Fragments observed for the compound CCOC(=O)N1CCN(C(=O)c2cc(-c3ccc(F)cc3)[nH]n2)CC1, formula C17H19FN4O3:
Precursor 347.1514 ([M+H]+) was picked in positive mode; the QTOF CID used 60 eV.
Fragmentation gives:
95.0292 (4) [C6H4F+] 96.0368 (3) [C6H5F+] 107.0293 (13) 122.0404 (2) 133.0451 (17) 134.0405 (100) 161.0515 (8) [C9H6FN2+] 189.0464 (43) [C10H6FN2O+]
CCS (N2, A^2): 187.6
